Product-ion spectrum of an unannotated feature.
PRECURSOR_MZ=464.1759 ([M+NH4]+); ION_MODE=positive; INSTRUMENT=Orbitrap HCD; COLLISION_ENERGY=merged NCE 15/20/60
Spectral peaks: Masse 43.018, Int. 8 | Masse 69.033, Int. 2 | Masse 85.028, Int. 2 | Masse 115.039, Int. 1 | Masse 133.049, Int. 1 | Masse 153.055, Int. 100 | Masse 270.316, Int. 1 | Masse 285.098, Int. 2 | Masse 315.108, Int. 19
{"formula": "C19H26O12", "groups": "ketone, phenol, alcohol, glycoside, benzene ring", "smiles": "CC(=O)c1ccc(OC2OCC(O)C(O)C2OC2(CO)OC(CO)C(O)C2O)c(O)c1"}
